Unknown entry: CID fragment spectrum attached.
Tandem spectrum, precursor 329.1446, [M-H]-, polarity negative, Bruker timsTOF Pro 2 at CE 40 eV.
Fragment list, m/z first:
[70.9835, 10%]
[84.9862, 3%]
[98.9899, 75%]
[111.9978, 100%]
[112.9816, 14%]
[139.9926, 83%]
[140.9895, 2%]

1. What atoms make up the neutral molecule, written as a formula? C17H22N4OS
2. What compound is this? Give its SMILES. Cc1ccc(CC2CCCN(C(=O)CSc3nnc[nH]3)C2)cc1
